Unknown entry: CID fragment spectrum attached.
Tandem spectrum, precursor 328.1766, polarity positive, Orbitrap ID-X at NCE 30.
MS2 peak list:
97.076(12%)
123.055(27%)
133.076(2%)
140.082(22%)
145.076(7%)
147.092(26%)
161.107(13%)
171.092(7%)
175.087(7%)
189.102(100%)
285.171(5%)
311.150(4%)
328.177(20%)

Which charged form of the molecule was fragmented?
[M+H]+
Provide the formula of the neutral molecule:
C17H21N5O2
Suggested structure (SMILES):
C(CNC(=O)C1C2CCC1(c1ccnn1C)C2)c1cnc(=O)[nH]c1
